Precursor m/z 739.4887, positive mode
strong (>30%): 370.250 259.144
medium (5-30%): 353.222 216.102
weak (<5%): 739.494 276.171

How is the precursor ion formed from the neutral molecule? [2M+H]+. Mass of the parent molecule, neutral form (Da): 369.2416. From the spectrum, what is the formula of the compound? C22H31N3O2. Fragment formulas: 370.250 C22H32N3O2+, 353.222 C22H29N2O2+, 276.171 C15H22N3O2+, 259.144 C15H19N2O2+, 216.102 C13H14NO2+. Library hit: 1-[(4-{1,4-diazaspiro[5.5]undecane-4-carbonyl}phenyl)methyl]piperidin-2-one. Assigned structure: O=C1CCCCN1Cc1ccc(C(=O)N2CCNC3(CCCCC3)C2)cc1. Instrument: Bruker timsTOF Pro 2. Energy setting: 20/40/60 eV combined. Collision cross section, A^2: 287.6.
